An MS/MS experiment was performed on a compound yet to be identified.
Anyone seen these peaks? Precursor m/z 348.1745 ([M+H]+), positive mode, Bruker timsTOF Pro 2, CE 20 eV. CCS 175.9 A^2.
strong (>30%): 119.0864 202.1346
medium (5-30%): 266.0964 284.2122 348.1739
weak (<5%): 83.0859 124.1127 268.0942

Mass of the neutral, [M+H]+ basis: 348.1745 - 1.0073 = 347.1672 Da
Q: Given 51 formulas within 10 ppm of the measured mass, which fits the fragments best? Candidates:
C18H25N3O2S +1.4 ppm, 100%
C15H26FN3O3S -1.9 ppm, 99%
C16H30NO3PS -3.4 ppm, 100%
C17H30ClNO2S -3.9 ppm, 99%
Fragment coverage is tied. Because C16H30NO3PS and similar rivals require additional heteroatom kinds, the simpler C18H25N3O2S is chosen (+1.4 ppm; RDBE 8).
Main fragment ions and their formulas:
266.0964 C12H16N3O2S+, loss of C6H10
119.0864 C9H11+, loss of C9H15N3O2S
Substructure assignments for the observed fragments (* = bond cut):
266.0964 *n1c(C)nnc1S(=O)(=O)Cc1cc(C)cc(C)c1
119.0864 *Cc1cc(C)cc(C)c1
Assigned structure Cc1cc(C)cc(CS(=O)(=O)c2nnc(C)n2C2CCCCC2)c1; molecular formula C18H25N3O2S.
Closely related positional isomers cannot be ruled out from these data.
